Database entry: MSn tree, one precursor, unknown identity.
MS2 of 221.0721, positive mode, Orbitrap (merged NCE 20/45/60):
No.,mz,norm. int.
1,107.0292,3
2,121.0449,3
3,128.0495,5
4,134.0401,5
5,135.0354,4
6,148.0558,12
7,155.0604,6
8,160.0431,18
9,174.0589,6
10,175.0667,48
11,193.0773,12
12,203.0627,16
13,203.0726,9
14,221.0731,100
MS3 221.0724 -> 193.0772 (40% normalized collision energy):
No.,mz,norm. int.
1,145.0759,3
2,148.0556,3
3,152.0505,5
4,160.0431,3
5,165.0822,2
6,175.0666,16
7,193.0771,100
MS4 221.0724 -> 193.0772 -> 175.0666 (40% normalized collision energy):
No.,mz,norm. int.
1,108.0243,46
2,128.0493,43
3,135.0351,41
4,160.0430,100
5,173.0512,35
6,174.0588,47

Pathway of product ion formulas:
C11H10FN2O2+ -(CO)-> C10H10FN2O+ -(H2O)-> C10H8FN2+
1. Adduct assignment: [M+H]+
2. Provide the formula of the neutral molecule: C11H9FN2O2
3. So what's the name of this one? 7-fluoro-2,3-dimethylquinoxaline-5-carboxylic acid
4. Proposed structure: n1c(C)c(C)nc2c(C(=O)O)cc(F)cc12
